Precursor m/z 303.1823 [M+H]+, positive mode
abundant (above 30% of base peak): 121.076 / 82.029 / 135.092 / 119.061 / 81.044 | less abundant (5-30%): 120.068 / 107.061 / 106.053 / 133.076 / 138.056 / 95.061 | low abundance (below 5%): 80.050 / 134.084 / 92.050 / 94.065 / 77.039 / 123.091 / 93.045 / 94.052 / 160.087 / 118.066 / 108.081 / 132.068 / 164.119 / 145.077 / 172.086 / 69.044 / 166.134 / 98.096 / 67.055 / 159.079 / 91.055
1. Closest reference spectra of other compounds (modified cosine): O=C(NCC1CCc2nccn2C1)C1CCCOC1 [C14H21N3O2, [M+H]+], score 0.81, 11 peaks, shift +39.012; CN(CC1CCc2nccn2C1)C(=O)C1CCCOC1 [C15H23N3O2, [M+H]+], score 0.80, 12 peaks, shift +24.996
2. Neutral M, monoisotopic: 302.1743
3. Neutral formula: C16H22N4O2
4. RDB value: 8
5. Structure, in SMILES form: O=C(c1c(C)noc1CC)N(C)CC1CCn2ccnc2C1
6. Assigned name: 5-ethyl-N-({5H,6H,7H,8H-imidazo[1,2-a]pyridin-7-yl}methyl)-N,3-dimethyl-1,2-oxazole-4-carboxamide
7. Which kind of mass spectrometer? Bruker timsTOF Pro 2
8. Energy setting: 60 eV
9. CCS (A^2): 172.7
